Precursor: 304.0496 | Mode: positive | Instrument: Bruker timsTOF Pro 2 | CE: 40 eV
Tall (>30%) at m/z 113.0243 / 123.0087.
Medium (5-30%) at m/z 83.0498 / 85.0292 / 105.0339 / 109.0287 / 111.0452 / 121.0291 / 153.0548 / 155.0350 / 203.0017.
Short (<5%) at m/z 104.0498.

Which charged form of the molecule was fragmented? [M+H]+
Which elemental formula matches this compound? C11H13NO7S
Resolved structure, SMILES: COC(=O)c1cc(S(=O)(=O)N2CC(C(=O)O)C2)oc1C
